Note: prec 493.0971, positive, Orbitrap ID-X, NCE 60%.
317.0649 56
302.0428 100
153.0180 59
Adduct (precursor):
[M+H]+
Which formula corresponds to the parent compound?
C22H20O13
Structural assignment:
COc1cc(-c2oc3cc(O)cc(O)c3c(=O)c2OC2OC(C(=O)O)C(O)C(O)C2O)ccc1O
Name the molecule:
Isorhamnetin 3-glucuronide
